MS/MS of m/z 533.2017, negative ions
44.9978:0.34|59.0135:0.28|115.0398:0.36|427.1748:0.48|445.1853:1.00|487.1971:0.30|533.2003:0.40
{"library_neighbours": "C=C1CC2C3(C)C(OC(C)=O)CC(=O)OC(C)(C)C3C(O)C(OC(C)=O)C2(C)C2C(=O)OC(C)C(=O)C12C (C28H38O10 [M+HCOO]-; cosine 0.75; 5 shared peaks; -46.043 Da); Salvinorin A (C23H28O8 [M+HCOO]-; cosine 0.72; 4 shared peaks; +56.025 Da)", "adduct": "[M+HCOO]-", "candidate_formulas": "C23H32N6O2S2 (+1.4 ppm), C22H36F4O3S2 (-1.4 ppm), C26H32O9 (-2.3 ppm), C18H32F4N6OS2 (+4.1 ppm), C31H25FN4O (+4.6 ppm); 138 CHNOPSFCl formulas within 5 ppm", "formula": "C26H32O9", "precursor_ion": "C27H33O11-", "fragments": "487.1971 C26H31O9-, 445.1853 C24H29O8-, 427.1748 C24H27O7-, 115.0398 C5H7O3-, 59.0135 C2H3O2-, 44.9978 CHO2-", "neutral_losses": "CH2O2 (formic acid from the adduct) to 487.1971", "diagnostic_ions": "59.0135 = acetate or sugar cross-ring ion", "class": "Triterpenoids", "smiles": "CC1(C)OC(=O)CC(O)C2(C)C1CC(=O)C1(C)C2C(O)CC2(C)C(c3ccoc3)OC(=O)C3OC321", "instrument": "Orbitrap ID-X", "collision_energy": "NCE 20"}
